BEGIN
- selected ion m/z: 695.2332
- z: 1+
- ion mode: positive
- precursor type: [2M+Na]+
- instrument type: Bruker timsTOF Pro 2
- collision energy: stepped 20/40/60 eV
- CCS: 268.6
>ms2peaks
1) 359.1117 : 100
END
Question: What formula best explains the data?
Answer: C18H16N4O3
Question: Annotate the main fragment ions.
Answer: 359.1117 C18H16N4NaO3+
